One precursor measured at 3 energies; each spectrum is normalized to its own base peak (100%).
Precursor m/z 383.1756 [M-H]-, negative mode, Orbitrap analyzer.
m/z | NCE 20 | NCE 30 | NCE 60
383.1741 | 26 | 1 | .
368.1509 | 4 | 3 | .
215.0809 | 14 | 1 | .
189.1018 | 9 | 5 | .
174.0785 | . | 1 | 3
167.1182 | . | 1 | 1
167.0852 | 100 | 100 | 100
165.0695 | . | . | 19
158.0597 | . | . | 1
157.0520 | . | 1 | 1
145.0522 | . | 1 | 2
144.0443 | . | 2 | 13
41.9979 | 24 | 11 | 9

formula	C25H24N2O2
class	Benzenoids > Benzene and substituted derivatives > Diphenylmethanes
smiles	COc1ccc2[nH]cc(CCNC(=O)C(c3ccccc3)c3ccccc3)c2c1
